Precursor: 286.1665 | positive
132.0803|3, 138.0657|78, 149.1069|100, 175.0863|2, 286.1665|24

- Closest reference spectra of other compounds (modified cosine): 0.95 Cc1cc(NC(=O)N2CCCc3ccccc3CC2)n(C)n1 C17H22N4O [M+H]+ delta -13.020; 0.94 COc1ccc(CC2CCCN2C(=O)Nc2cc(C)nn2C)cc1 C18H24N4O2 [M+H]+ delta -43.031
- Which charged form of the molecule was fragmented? [M+H]+
- Monoisotopic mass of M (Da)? 285.1590
- Which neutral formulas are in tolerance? C7H21ClFN9 (-0.1 ppm), C15H19N5O (+0.9 ppm), C15H27NS2 (+2.6 ppm), C12H20FN5O2 (-3.1 ppm), C13H24N3O2P (-4.9 ppm); 6 CHNOPSFCl formulas within 5 ppm
- Molecular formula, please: C15H19N5O
- In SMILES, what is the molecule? C1(c2cccnc2)CCCN1C(=O)Nc1cc(C)nn1C
- MS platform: Orbitrap ID-X
- Which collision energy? 20% (normalized)
